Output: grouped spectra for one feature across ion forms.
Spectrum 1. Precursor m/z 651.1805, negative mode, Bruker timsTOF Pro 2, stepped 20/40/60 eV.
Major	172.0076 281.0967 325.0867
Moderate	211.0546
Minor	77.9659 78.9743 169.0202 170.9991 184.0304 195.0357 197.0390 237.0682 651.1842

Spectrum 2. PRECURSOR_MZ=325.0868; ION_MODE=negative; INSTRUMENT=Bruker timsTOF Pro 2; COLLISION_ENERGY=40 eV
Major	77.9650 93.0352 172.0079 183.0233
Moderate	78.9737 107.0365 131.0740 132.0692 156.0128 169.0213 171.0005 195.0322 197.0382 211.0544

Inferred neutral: 326.0939 from 651.1805 as [2M-H]-; 326.0941 from 325.0868 as [M-H]-
What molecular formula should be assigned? C14H18N2O5S
Give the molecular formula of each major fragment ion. from the [2M-H]- precursor, 325.0867 C14H17N2O5S-, 281.0967 C13H17N2O3S-, 211.0546 C9H11N2O2S-, 172.0076 C6H6NO3S-
Q: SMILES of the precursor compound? O=S(N)(=O)c1ccc(N2CCOC(C3CC3)C2)c(C(=O)O)c1
